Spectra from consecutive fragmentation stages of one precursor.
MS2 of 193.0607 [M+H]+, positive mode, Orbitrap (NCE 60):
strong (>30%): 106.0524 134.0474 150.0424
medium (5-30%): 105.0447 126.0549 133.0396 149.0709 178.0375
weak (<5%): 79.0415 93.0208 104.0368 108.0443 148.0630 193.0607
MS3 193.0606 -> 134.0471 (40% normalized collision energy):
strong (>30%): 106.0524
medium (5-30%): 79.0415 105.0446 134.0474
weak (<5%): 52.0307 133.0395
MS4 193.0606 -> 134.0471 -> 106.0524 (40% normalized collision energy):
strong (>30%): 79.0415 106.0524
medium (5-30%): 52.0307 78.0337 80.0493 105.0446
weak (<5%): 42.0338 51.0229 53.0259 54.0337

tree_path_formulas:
C9H9N2O3+ -(C2H3O2)-> C7H6N2O+ -(CO)-> C6H6N2+
1. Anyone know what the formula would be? C9H8N2O3
2. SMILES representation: COc1ccn2c(C(=O)O)cnc2c1
3. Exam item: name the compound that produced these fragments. 7-METHOXYIMIDAZO[1,2-A]PYRIDINE-3-CARBOXYLIC ACID
